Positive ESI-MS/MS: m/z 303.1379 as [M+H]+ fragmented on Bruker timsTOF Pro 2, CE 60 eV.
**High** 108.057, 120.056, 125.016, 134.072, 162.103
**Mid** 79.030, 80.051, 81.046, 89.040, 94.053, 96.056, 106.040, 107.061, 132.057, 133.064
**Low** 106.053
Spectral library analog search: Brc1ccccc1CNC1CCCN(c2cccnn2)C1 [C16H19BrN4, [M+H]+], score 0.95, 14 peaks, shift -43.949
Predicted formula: C16H19ClN4
Best-matching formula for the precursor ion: C16H20ClN4+
Precursor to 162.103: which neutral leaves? C7H8ClN
Informative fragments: 125.016 = chlorobenzyl
Proposed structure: Clc1ccccc1CNC1CCCN(c2cccnn2)C1
